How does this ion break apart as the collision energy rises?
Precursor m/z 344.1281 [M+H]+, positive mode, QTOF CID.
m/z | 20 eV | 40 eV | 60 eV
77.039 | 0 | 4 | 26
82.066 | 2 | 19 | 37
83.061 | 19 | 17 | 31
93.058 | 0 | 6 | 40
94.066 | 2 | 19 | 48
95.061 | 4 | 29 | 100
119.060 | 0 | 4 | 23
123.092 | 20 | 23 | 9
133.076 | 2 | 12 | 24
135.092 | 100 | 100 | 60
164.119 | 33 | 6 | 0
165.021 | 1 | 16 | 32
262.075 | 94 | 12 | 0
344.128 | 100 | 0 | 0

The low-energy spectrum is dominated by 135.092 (C8H11N2+), the high-energy spectrum by 95.061 (C5H7N2+).
{"formula": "C17H18ClN5O", "name": "N-(3-chloro-4-cyanophenyl)-2-[2-(1-methyl-1H-pyrazol-5-yl)pyrrolidin-1-yl]acetamide", "smiles": "Cn1nccc1C1CCCN1CC(=O)Nc1ccc(C#N)c(Cl)c1"}
